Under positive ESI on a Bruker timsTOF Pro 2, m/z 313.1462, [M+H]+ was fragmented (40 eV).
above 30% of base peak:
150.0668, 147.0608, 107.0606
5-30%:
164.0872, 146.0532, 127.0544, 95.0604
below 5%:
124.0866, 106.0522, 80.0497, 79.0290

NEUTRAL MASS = 312.1386
FRAGMENTS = 150.0668 C7H8N3O+, 147.0608 C10H8F+, 127.0544 C10H7+, 107.0606 C6H7N2+, 95.0604 C5H7N2+
FORMULA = C17H17FN4O
RDBE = 11
SMILES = O=C(NCCc1cnccn1)NC1C2Cc3cc(F)ccc3C21
